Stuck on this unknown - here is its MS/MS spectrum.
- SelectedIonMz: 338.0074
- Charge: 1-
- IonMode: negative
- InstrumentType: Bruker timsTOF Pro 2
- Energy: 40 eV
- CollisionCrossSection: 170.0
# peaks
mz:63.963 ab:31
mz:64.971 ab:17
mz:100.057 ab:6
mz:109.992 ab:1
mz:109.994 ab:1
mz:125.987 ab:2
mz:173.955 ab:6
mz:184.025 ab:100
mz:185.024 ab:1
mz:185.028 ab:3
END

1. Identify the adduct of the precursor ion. [M-H]-
2. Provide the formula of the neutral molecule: C12H12ClF2NO4S
3. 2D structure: O=C(O)c1cc(Cl)cc(S(=O)(=O)N(CC(F)F)C2CC2)c1
